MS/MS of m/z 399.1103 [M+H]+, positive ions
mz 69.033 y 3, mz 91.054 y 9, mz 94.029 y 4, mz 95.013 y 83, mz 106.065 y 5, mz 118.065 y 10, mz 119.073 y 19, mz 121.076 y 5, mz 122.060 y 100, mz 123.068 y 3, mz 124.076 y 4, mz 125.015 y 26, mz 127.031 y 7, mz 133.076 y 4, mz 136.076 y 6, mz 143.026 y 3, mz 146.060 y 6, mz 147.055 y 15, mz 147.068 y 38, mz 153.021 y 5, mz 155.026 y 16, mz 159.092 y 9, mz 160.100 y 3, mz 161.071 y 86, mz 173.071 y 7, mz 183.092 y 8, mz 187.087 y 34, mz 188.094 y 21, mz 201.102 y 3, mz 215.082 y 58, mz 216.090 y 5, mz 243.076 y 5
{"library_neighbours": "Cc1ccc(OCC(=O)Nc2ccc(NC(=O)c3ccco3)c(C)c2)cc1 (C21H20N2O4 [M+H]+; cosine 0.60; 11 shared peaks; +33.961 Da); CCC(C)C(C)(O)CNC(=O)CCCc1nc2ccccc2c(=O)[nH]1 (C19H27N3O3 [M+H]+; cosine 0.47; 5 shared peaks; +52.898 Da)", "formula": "C21H19ClN2O4", "fragments": "215.082 C12H11N2O2+, 187.087 C11H11N2O+, 161.071 C9H9N2O+, 125.015 C7H6Cl+, 95.013 C5H3O2+", "smiles": "Cc1ccc(NC(=O)c2ccco2)cc1NC(=O)COc1ccc(Cl)cc1C", "name": "N-(3-{[(4-chloro-2-methylphenoxy)acetyl]amino}-4-methylphenyl)-2-furamide", "instrument": "Orbitrap ID-X", "collision_energy": "NCE 60"}
